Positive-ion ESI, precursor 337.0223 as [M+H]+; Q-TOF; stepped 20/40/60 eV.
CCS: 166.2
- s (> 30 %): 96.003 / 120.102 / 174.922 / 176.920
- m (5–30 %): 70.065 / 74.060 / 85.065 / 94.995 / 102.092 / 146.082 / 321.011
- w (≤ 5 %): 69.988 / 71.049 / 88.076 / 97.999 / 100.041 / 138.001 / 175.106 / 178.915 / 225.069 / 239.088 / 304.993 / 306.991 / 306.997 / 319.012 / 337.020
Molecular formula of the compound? C11H17BrN2O3S
Major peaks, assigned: 174.922 C5H4BrS+, 146.082 C6H12NO3+, 120.102 C5H14NO2+, 96.003 C5H4S+, 70.065 C4H8N+
Please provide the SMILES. COCCC(CO)NC(=O)NCc1ccc(Br)s1
